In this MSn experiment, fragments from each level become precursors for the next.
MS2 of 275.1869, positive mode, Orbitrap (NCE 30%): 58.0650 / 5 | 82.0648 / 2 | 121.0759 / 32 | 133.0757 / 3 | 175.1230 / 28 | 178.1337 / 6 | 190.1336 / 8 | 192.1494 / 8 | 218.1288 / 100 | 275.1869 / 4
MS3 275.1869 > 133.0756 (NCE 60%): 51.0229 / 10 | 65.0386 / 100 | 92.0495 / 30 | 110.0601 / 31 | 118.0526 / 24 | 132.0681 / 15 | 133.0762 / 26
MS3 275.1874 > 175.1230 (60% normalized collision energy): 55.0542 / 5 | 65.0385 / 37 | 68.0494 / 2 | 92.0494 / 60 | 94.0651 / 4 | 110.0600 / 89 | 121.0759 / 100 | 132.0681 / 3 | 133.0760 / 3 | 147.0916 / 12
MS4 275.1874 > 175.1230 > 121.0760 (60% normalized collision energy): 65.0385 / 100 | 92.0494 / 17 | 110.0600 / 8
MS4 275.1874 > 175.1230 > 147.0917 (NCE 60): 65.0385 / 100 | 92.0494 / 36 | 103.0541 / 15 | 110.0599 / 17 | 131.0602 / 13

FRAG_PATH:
C15H23N4O+ -(C7H14N2O)-> C8H9N2+
C15H23N4O+ -(C4H8N2O)-> C11H15N2+ -(C4H6)-> C7H9N2+
C15H23N4O+ -(C4H8N2O)-> C11H15N2+ -(C2H4)-> C9H11N2+
Question: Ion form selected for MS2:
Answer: [M+H]+
Question: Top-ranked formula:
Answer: C15H22N4O
Question: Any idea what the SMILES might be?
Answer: Cc1cccc(N2CCC(NC(=O)NC3CC3)CC2)n1
